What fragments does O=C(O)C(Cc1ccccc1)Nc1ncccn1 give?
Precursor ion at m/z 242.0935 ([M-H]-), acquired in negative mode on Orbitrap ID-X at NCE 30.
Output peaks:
91.0545:999 94.0402:338 147.0439:550[C7H5N3O-] 242.0918:112
